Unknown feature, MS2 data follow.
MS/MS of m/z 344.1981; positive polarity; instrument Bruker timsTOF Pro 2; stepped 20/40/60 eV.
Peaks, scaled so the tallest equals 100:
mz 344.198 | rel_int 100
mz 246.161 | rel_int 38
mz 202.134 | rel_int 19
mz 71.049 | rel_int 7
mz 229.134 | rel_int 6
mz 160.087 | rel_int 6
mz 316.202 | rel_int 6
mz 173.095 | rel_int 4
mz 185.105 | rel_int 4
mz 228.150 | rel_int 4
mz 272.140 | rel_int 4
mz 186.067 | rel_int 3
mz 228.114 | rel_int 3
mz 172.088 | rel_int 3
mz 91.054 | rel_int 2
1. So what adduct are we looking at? [M+H]+
2. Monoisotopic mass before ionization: 343.1896
3. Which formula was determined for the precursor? C19H26N3O3+
4. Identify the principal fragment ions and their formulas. 246.161 C14H20N3O+; 202.134 C12H16N3+; 71.049 C4H7O+
5. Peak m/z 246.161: C14H20N3O+
6. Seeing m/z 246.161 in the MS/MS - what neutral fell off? C5H6O2
7. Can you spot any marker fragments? 91.054 = benzyl/tropylium
8. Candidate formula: C19H25N3O3
9. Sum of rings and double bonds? 9
10. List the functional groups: amide, alcohol, benzene ring, pyrazole
11. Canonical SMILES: CCCc1ccc(-c2cc(NC(=O)C3CCCO3)n(CCO)n2)cc1
